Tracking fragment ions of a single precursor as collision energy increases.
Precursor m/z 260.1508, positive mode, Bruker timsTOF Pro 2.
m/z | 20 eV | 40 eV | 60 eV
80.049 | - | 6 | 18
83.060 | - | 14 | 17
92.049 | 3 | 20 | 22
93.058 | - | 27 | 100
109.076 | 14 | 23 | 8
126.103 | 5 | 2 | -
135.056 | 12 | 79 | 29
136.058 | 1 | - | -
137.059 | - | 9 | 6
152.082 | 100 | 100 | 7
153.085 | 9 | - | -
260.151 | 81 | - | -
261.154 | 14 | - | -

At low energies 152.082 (C7H10N3O+) dominates the spectrum; 93.058 (C6H7N+) does so at high energies.
- Which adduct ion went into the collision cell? [M+H]+
- List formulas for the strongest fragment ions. 152.082 C7H10N3O+, 135.056 C7H7N2O+, 109.076 C6H9N2+, 93.058 C6H7N+, 92.049 C6H6N+, 80.049 C5H6N+
- Predicted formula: C13H17N5O
- SMILES: Cc1nn(C)c(C)c1NC(=O)NCc1cccnc1
- Assigned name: 1-[(pyridin-3-yl)methyl]-3-(1,3,5-trimethyl-1H-pyrazol-4-yl)urea
